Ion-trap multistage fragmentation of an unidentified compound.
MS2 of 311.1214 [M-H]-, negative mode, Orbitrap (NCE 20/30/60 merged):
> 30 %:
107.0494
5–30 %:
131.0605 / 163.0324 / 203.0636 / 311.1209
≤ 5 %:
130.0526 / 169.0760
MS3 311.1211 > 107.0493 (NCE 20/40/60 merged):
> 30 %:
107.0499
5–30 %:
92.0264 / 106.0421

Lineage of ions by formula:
C18H19N2OS- -(C11H12N2S)-> C7H7O-
Q: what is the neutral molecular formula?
C18H20N2OS
2D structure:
Cc1cccc(OCCCSCc2nc3ccccc3[nH]2)c1
